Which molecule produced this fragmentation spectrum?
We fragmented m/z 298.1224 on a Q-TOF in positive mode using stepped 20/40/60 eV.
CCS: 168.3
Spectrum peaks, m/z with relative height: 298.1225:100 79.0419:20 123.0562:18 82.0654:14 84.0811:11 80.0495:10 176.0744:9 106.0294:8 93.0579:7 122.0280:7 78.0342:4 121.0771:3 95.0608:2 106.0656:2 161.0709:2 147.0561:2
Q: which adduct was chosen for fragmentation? [M+H]+
Q: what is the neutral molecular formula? C13H19N3O3S
What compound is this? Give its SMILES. CCS(=O)(=O)N1CCC(NC(=O)c2ccncc2)CC1
